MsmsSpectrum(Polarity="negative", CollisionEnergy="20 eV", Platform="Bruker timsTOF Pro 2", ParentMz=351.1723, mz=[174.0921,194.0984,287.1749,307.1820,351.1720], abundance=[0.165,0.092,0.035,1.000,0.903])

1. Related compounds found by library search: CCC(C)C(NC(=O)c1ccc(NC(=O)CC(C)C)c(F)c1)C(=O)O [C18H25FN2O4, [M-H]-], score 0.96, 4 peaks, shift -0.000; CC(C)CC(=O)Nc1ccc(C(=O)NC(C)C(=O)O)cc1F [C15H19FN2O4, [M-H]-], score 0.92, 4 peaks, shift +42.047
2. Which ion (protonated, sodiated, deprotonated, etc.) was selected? [M-H]-
3. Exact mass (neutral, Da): 352.1798
4. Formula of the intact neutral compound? C18H25FN2O4
5. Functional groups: carboxylic acid; amide; benzene ring; aryl fluoride
6. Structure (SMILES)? CC(C)CC(=O)Nc1ccc(C(=O)NC(CC(C)C)C(=O)O)cc1F
